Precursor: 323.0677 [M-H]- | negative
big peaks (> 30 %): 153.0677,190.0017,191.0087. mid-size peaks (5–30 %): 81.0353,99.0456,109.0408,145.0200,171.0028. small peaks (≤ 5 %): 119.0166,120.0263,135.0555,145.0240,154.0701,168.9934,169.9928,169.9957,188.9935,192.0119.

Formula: C15H14F2N2O2S
Fragments: 191.0087 C9H4FN2S-; 171.0028 C9H3N2S-; 99.0456 C5H7O2-
Rdbe: 9
Smiles: CC1CC(C(=O)Nc2nc(-c3cc(F)ccc3F)cs2)CO1
Instrument: Bruker timsTOF Pro 2
Collision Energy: 60 eV
Ccs: 175.8
